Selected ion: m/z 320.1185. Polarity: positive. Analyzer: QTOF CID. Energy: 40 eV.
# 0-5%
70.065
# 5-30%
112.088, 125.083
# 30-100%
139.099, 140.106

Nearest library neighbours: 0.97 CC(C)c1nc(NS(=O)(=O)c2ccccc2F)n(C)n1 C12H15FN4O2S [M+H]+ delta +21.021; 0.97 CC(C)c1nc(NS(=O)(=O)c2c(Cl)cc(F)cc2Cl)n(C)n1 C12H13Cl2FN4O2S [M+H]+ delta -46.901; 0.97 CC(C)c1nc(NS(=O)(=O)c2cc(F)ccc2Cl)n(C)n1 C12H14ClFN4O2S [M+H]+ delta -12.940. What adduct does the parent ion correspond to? [M+H]+. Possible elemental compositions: C9H20F2N3O5P (+1.1 ppm), C13H22ClN3O2S (-2.8 ppm), C14H17N5O2S (+2.9 ppm), C21H18ClN (-4.9 ppm), C7H17F3N7O2P (-6.6 ppm); 55 CHNOPSFCl formulas within 10 ppm. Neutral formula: C14H17N5O2S. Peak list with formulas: 139.099 C6H11N4+, 125.083 C5H9N4+, 112.088 C5H10N3+. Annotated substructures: nitrile, sulfonamide, benzene ring. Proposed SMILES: n1c(C(C)C)nn(C)c1NS(=O)(=O)c1ccc(C#N)cc1C.
